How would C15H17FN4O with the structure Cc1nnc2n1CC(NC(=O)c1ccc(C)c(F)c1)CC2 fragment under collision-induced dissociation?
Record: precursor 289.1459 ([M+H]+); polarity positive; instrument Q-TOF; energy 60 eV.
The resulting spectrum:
strong (>30%): 109.0451 [C7H6F+]
medium (5-30%): 137.0418 [C8H6FO+] 136.0874 [C7H10N3+] 97.0639 83.0295
weak (<5%): 134.0715 [C7H8N3+] 110.0716 [C5H8N3+] 78.0343 [C5H4N+]
